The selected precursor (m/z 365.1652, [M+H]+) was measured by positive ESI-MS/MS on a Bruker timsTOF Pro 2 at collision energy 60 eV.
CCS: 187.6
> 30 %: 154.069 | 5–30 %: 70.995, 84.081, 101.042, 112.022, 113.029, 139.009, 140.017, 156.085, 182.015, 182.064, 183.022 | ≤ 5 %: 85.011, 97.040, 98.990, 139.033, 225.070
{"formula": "C17H24N4O3S", "smiles": "s1c(CC(C)C)nc(C)c1C(=O)N1CC(O)CC1c1nnc(CC)o1"}
